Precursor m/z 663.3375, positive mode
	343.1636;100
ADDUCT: [2M+Na]+
NEUTRAL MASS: 320.1736
FORMULA: C17H24N2O4
INSTRUMENT: Bruker timsTOF Pro 2
COLLISION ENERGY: 40 eV
CCS: 250.2
